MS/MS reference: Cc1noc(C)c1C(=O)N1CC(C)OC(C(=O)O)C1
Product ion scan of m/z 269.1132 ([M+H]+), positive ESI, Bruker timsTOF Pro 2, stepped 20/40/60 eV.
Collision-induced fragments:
strong (>30%): 82.0292 124.0397
medium (5-30%): 269.1134
weak (<5%): 100.0759 223.1080
